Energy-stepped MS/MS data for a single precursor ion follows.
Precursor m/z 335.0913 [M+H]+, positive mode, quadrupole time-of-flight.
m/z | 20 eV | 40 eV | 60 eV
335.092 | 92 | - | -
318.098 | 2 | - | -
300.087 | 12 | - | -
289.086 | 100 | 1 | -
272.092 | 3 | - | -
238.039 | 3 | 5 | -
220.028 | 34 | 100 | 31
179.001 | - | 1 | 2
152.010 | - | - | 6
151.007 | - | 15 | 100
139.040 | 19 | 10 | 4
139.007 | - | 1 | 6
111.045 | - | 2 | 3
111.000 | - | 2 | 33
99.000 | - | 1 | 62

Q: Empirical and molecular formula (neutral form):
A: C15H15ClN4O3
Q: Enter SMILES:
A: Cc1nc(C(=O)N2CCCC2C(=O)O)nn1-c1ccc(Cl)cc1
